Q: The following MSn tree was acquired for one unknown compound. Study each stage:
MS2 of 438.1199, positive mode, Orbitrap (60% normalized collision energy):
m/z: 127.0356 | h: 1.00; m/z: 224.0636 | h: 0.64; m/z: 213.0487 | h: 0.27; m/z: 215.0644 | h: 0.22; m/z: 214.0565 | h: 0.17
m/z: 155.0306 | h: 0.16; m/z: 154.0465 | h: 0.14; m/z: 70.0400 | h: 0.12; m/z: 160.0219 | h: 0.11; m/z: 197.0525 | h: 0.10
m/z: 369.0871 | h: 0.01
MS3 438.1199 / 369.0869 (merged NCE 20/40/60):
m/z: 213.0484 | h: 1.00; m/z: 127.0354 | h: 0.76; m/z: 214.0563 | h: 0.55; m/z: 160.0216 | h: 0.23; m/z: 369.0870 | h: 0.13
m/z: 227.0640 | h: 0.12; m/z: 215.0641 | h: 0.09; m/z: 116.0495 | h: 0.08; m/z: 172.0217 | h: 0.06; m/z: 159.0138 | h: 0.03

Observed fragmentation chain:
C22H18F2N5OS+, minus C2H3N3 gives C20H15F2N2OS+
How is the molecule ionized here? [M+H]+
What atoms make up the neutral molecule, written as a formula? C22H17F2N5OS
What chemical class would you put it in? Benzenoids > Benzene and substituted derivatives > Phenylpropanes
Output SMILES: CC(c1nc(-c2ccc(C#N)cc2)cs1)C(O)(Cn1cncn1)c1cc(F)ccc1F
Compound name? Isavuconazole
